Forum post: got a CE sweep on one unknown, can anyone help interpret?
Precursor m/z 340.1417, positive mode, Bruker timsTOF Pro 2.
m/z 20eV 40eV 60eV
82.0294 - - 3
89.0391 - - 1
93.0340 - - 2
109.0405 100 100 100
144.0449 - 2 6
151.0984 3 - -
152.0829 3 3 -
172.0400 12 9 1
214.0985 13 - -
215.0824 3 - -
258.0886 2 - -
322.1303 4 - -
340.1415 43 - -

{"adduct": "[M+H]+", "fragments": "214.0985 C12H12N3O+; 172.0400 C10H6NO2+; 109.0405 C5H5N2O+", "formula": "C17H17N5O3", "smiles": "Cn1cc(C(=O)N2CCNC(=O)C2Cc2nc3ccccc3o2)cn1"}
